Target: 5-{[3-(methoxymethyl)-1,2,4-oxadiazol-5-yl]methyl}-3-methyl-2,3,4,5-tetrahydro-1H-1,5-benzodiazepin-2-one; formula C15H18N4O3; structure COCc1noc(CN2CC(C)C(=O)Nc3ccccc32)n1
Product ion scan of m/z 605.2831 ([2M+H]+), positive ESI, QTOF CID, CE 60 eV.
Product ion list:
119.0601,6.3 C7H7N2+;
133.0703,14.1;
133.0767,100.0 C8H9N2+;
147.0884,4.1;
161.1093,6.5 C10H13N2+;
189.1035,87.7 C11H13N2O+
